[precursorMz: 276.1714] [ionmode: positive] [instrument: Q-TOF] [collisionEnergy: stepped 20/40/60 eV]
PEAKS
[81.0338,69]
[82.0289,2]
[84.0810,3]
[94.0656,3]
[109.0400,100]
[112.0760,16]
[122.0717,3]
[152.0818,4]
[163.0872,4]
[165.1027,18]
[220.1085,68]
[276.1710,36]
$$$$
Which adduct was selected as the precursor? [M+H]+
Formula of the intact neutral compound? C15H21N3O2
Parent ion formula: C15H22N3O2+
Detected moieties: amide, furan, pyrazole
Propose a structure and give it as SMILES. o1ccc(CN(C)C(=O)c2cnn(C(C)(C)C)c2C)c1
